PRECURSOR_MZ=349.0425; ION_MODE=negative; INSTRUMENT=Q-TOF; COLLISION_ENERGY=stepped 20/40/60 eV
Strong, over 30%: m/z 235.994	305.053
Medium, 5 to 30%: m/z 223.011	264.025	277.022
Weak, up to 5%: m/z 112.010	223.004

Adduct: [M-H]-
Neutral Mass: 350.0492
Precursor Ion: C16H14ClN2O3S-
Fragments: 305.053 C15H14ClN2OS-; 277.022 C13H10ClN2OS-; 112.010 C4H4N2S-
Neutral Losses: CO2 (carbon dioxide) to 305.053
Formula: C16H15ClN2O3S
Rdbe: 10
Smiles: O=C(O)c1csc(CNC(=O)C2(c3cccc(Cl)c3)CCC2)n1
